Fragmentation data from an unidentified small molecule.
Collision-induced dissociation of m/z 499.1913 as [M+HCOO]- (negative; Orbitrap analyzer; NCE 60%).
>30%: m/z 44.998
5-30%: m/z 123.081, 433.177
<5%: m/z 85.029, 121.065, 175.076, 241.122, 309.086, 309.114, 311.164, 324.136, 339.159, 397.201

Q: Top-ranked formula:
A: C24H32ClFO5
Q: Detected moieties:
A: ketone, alcohol, steroid-type tetracycle
Q: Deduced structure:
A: CC1(C)OC2CC3C4CCC5=CC(=O)CCC5(C)C4(F)C(O)CC3(C)C2(C(=O)CCl)O1
Q: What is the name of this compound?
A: halcinonide
